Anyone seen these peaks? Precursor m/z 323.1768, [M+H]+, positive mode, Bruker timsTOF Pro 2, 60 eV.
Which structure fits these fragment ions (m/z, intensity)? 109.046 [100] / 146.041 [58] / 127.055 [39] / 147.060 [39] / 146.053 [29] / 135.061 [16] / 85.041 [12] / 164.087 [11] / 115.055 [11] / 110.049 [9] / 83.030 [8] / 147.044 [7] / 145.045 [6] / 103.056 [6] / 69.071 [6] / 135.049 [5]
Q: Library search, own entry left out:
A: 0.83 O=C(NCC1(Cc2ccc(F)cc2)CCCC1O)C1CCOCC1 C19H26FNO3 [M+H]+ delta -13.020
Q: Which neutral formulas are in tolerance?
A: C17H23FN2O3 (+0.8 ppm), C18H27O3P (-0.8 ppm), C20H22N2O2 (+4.3 ppm), C25H22 (-8.2 ppm); 27 CHNOPSFCl formulas within 10 ppm
Q: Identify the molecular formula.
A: C17H23FN2O3
Q: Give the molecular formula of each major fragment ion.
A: 164.087 C10H11FN+, 147.060 C10H8F+, 146.053 C10H7F+, 146.041 C9H5FN+, 135.061 C9H8F+, 115.055 C9H7+, 109.046 C7H6F+, 85.041 C3H5N2O+
Q: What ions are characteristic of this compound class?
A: 109.046 = fluorobenzyl
Q: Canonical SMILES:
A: c1(C2CN(C(=O)C(CC)(CC)C(=O)O)CC2N)ccccc1F
Q: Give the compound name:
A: rac-2-[(3R,4S)-3-amino-4-(2-fluorophenyl)pyrrolidine-1-carbonyl]-2-ethylbutanoic acid
